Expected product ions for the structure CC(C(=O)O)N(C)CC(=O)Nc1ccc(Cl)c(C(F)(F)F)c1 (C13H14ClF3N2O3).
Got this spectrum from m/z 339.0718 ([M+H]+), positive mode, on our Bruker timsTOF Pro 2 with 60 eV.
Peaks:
70.065;199 = C4H8N+|88.076;1000 = C4H10NO+|116.071;163 = C5H10NO2+|172.038;90|186.053;241 = C9H7F3N+
187.060;129|208.014;141 = C8H6ClF3N+|222.030;204
